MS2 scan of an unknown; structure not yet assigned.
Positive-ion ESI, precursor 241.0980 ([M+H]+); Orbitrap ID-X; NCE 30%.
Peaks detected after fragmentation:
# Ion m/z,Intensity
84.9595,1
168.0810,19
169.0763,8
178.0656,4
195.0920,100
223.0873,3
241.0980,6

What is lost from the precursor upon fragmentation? H2O (water) to 223.0873, CH2O2 (formic acid (or H2O + CO)) to 195.0920. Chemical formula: C14H12N2O2. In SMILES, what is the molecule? Nc1ccc(C=Cc2cccc(C(=O)O)n2)cc1.
